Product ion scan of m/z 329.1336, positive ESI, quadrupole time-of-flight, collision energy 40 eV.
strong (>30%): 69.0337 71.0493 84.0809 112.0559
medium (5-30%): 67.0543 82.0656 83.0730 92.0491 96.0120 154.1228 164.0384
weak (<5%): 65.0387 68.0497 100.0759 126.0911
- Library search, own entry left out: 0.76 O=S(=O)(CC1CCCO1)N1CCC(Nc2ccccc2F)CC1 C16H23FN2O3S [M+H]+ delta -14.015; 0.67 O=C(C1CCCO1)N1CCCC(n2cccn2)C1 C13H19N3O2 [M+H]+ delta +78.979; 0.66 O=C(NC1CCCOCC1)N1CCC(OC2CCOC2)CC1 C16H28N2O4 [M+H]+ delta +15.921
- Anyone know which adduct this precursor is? [M+H]+
- State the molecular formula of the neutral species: C15H21FN2O3S
- The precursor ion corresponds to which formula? C15H22FN2O3S+
- Note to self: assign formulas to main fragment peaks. 112.0559 C6H7FN+; 96.0120 CH6NO2S+; 84.0809 C5H10N+; 71.0493 C4H7O+; 69.0337 C4H5O+
- Compute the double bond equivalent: 6
- Structure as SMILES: O=S(=O)(C1CCOC1)N1CCC(Nc2ccccc2F)CC1
- What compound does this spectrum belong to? N-(2-fluorophenyl)-1-(oxolane-3-sulfonyl)piperidin-4-amine
